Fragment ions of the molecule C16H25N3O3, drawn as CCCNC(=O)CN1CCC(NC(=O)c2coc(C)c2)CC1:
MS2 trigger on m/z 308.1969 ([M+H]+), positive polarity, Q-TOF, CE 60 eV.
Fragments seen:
"81.0337","9" "96.0812","5" "109.0287","100" "178.0871","6"
